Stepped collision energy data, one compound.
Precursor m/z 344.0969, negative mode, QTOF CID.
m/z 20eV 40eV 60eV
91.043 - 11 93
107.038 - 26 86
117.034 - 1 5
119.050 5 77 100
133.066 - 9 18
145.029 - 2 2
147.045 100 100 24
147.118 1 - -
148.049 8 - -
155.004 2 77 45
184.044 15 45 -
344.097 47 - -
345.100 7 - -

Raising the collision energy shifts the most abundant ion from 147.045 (C9H7O2-) to 119.050 (C8H7O-).
{"adduct": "[M-H]-", "fragments": "184.044 C8H10NO2S-; 155.004 C6H5NO2S-; 147.045 C9H7O2-; 133.066 C9H9O-; 119.050 C8H7O-; 91.043 C6H5N-", "formula": "C18H19NO4S", "smiles": "CCS(=O)(=O)c1ccc(NC(=O)C2COc3ccccc3C2)cc1"}
